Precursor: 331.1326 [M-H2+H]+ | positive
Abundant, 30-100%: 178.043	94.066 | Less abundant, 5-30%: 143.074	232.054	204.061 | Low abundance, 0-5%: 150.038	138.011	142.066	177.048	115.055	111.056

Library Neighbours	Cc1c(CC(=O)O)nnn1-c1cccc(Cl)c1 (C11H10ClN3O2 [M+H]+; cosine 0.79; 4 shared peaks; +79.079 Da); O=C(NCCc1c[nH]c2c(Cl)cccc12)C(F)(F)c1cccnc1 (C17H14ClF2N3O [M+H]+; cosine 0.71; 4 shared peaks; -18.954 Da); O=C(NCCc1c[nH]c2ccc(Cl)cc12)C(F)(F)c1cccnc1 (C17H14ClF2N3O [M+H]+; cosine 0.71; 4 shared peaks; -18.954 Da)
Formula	C17H21ClN4O
Smiles	Cn1cccc1CNC(=O)NC1CCN(c2ccc(Cl)cc2)C1
Instrument	Bruker timsTOF Pro 2
Collision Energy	40 eV
Ccs	258.6
